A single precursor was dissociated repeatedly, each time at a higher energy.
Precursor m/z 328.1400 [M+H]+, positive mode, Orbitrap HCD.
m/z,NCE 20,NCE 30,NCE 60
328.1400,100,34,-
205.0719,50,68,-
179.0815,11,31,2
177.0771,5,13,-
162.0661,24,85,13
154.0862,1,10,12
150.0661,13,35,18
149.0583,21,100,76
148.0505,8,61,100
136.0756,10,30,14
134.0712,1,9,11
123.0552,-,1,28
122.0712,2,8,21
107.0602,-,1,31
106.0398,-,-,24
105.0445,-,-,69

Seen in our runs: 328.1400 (C16H18N5O3+) tops the low-energy scan, 148.0505 (C7H6N3O+) tops the high-energy scan.
1. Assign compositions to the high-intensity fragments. 205.0719 C9H9N4O2+; 179.0815 C9H11N2O2+; 177.0771 C8H9N4O+; 162.0661 C8H8N3O+; 150.0661 C7H8N3O+; 149.0583 C7H7N3O+; 148.0505 C7H6N3O+; 136.0756 C8H10NO+
2. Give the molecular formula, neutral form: C16H17N5O3
3. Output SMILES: CC1(c2cnccn2)NC(=O)N(Cc2noc3c2CCCC3)C1=O
